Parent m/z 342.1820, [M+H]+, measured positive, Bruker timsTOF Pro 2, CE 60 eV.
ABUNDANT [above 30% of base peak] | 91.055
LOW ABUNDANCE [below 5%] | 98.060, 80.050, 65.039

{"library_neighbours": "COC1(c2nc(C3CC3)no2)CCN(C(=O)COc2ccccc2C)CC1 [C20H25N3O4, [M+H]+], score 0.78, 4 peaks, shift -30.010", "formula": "C19H23N3O3", "fragments": "91.055 C7H7+; 65.039 C5H5+", "diagnostic_ions": "91.055 = benzyl/tropylium", "smiles": "Cn1ccc(C(=O)NCC2CN(Cc3ccccc3)CCO2)cc1=O"}
